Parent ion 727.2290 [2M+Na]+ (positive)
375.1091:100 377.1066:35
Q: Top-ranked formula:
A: C17H21ClN2O4
Q: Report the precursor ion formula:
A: C34H42Cl2N4NaO8+
Q: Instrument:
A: Bruker timsTOF Pro 2
Q: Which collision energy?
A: 20 eV
Q: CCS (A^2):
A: 251.6
